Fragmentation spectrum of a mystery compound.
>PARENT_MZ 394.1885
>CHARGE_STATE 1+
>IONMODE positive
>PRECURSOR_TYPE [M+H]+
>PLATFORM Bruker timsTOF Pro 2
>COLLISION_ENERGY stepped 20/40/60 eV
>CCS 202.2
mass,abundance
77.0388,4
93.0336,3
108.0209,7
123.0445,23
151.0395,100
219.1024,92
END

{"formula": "C21H23N5O3", "smiles": "COc1ccc(C(=O)Nc2ccnn2-c2ccc(C)nn2)cc1OC1CCCC1"}
